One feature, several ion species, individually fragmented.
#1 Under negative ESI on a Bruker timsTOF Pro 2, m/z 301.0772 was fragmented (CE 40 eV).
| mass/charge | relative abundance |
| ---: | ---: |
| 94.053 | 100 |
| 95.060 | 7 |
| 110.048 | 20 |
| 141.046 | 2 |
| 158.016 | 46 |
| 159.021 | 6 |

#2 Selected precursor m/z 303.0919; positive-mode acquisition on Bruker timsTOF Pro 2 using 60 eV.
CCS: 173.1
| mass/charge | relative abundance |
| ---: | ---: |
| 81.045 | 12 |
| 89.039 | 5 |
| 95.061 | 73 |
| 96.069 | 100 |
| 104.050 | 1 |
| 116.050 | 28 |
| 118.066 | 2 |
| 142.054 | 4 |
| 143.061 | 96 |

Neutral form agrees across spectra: 302.0845 from 301.0772 as [M-H]-, 302.0846 from 303.0919 as [M+H]+.
formula	C14H14N4O2S
fragments	from the [M-H]- precursor, 158.016 C5H6N2O2S-, 94.053 C5H6N2-
smiles	Cc1n[nH]c(C)c1S(=O)(=O)N1CCc2ccc(C#N)cc21
